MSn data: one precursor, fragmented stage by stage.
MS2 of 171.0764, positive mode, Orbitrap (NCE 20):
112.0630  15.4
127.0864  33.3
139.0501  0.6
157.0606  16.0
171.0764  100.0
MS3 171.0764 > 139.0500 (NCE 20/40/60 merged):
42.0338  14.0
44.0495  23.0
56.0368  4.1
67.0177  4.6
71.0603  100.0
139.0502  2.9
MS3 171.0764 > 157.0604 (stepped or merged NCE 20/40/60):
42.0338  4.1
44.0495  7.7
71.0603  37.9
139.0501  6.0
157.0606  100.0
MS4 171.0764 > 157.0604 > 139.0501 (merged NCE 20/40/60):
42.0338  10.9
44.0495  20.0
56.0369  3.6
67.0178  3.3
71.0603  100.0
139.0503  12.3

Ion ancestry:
C7H11N2O3+ -(CH4O)-> C6H7N2O2+
C7H11N2O3+ -(CH2)-> C6H9N2O3+ -(H2O)-> C6H7N2O2+
How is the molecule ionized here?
[M+H]+
MolecularFormula:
C7H10N2O3
Any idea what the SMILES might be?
COc1c(C(=O)O)c(C)nn1C
